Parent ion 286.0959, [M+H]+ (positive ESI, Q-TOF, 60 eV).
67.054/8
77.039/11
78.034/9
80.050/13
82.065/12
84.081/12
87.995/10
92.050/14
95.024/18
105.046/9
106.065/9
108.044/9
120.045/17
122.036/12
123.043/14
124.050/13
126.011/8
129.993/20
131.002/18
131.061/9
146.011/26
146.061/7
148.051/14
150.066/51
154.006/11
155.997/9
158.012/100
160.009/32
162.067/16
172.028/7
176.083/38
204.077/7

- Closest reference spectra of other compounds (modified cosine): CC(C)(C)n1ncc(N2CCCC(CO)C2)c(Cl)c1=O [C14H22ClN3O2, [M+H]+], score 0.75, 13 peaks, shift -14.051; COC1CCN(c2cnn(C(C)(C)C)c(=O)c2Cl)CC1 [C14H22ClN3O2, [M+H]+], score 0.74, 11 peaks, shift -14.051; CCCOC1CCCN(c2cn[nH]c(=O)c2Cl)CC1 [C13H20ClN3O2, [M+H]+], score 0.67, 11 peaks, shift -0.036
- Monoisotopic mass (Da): 285.0880
- Molecular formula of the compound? C12H16ClN3O3
- Which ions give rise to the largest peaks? 162.067 C8H8N3O+, 158.012 C5H5ClN3O+, 150.066 C7H8N3O+, 146.011 C4H5ClN3O+, 131.002 C4H4ClN2O+, 129.993 C4H3ClN2O+, 120.045 C7H6NO+, 95.024 C4H3N2O+
- Substructures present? ester; piperidine; aryl chloride
- What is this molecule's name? ethyl 1-(5-chloro-6-oxo-1,6-dihydropyridazin-4-yl)piperidine-3-carboxylate
- Translate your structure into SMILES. CCOC(=O)C1CCCN(c2cn[nH]c(=O)c2Cl)C1
